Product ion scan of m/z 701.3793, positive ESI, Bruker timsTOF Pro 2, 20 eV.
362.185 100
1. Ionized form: [2M+Na]+
2. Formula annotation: C20H25N3O2
3. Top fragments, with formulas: 362.185 C20H25N3NaO2+
